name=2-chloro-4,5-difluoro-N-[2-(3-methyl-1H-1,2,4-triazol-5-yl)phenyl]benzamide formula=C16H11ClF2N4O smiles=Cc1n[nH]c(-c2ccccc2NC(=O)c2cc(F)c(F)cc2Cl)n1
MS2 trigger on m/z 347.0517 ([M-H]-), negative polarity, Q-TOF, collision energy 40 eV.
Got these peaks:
144.045 = 40 / 145.044 = 4 / 156.032 = 13 / 171.056 = 11 / 199.062 = 100
Ion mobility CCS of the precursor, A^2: 175.2
